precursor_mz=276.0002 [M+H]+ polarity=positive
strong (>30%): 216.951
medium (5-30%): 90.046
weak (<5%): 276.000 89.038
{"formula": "C8H10IN3", "fragments": "216.951 C7H6I+; 90.046 C7H6+", "class": "Benzenoids > Benzene and substituted derivatives > Halobenzenes", "smiles": "NC(N)=NCc1cccc(I)c1", "name": "Iobenguane", "instrument": "Orbitrap ID-X", "collision_energy": "45% (normalized)"}
